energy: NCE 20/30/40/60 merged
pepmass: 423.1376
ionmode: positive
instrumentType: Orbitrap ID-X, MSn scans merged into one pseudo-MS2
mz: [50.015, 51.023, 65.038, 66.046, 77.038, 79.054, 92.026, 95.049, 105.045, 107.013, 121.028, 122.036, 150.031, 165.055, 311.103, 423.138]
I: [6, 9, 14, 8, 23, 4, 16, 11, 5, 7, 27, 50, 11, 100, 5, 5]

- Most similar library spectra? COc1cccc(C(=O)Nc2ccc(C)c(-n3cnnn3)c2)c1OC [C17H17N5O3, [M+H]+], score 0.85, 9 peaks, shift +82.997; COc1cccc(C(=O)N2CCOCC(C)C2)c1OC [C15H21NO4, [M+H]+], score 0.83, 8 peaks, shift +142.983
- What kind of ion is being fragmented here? [M+H]+
- Which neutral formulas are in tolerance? C23H22N2O4S (+0.7 ppm), C26H19ClN4 (+1.2 ppm), C18H17F3N6O3 (-2.6 ppm); 113 CHNOPSFCl formulas within 5 ppm
- Based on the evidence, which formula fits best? C23H22N2O4S
- Assign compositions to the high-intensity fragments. 311.103 C17H15N2O4+, 165.055 C9H9O3+, 150.031 C8H6O3+, 122.036 C7H6O2+, 121.028 C7H5O2+, 95.049 C6H7O+, 92.026 C6H4O+, 77.038 C6H5+
- Give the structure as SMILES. COc1cccc(C(=O)Nc2ccc3c(c2)N(C(=O)c2cccs2)CCC3)c1OC
